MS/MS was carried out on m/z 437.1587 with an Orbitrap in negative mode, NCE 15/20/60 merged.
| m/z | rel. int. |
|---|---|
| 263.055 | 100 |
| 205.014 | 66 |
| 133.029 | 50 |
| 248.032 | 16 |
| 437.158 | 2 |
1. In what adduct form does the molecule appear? [M-H]-
2. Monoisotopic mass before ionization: 438.1679
3. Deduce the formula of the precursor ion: C25H25O7-
4. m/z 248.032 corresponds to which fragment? C12H8O6-
5. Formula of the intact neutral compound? C25H26O7
6. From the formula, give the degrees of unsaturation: 13
7. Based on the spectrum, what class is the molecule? Fatty Acyls / Fatty acid esters
8. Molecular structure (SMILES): COC(=O)C1(Cc2ccc(O)c(CC=C(C)C)c2)OC(=O)C(OC)=C1c1ccc(O)cc1
9. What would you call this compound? 2-O-methylbutyrolactone I
10. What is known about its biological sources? Aspergillus flavipes
